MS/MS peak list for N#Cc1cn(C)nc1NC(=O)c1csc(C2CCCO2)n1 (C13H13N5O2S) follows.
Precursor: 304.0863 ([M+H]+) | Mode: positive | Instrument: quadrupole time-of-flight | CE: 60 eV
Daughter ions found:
mz,intensity
71.0497,100
78.0350,18
83.9908,10
98.0076,10
109.0120,9
111.9864,46
123.0141,7
126.0366,3
136.0211,10
136.0247,4
149.0487,7
152.0144,2
182.0327,5
